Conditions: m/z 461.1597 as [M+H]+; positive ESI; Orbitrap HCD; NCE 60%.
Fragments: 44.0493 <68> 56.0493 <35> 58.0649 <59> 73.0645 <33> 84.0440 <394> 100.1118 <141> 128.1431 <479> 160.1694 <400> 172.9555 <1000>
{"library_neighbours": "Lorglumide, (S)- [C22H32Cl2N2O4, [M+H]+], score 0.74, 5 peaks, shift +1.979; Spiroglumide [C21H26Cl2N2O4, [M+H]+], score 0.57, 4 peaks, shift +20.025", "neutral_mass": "460.1532", "formula": "C21H30Cl2N2O5", "fragments": "172.9555 C7H3Cl2O+; 160.1694 C9H22NO+; 128.1431 C8H18N+; 100.1118 C6H14N+; 84.0440 C4H6NO+", "smiles": "CCCCCN(CCCOC)C(=O)C(CCC(=O)O)NC(=O)c1ccc(Cl)c(Cl)c1", "name": "Loxiglumide"}
